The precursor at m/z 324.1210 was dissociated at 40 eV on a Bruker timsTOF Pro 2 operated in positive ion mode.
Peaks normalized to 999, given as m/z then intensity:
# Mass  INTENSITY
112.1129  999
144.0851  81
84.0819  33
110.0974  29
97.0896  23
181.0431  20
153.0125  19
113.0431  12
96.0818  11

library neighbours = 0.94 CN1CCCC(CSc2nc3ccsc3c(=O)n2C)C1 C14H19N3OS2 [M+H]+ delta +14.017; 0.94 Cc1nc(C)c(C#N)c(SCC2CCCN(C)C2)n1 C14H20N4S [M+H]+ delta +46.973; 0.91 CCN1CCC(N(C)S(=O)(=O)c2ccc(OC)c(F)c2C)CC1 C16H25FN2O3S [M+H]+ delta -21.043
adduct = [M+H]+
formula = C15H21N3OS2
diagnostic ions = 84.0819 = tetrahydropyridinium (piperidine type)
rdbe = 7
smiles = c1(SCC2CCCN(C)C2)nc2ccsc2c(=O)n1CC
